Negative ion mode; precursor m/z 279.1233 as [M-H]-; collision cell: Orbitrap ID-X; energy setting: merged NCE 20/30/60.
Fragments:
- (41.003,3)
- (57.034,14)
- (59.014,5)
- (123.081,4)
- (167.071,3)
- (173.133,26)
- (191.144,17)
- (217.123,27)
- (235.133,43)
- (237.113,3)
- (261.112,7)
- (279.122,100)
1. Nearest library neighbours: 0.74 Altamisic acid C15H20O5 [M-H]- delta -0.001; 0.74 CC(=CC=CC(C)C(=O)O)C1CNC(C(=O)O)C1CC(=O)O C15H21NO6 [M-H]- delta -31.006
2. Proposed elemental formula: C15H20O5
3. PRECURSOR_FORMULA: C15H19O5-
4. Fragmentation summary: 261.112 C15H17O4-; 235.133 C14H19O3-; 217.123 C14H17O2-; 191.144 C13H19O-; 173.133 C13H17-; 123.081 C8H11O-; 59.014 C2H3O2-; 57.034 C3H5O-
5. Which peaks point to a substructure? 59.014 = acetate or sugar cross-ring ion
6. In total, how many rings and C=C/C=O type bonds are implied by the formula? 6
7. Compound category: Terpene lactones
8. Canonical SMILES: C=C1C(=O)OC2C1CCC(C)C1(CCC(=O)O1)C2(C)O
9. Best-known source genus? Ambrosia
